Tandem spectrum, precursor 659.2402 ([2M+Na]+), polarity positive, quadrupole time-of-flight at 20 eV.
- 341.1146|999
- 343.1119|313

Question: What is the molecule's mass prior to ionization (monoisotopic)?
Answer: 318.1247
Question: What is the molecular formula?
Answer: C16H19ClN4O
Question: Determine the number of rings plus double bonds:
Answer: 9
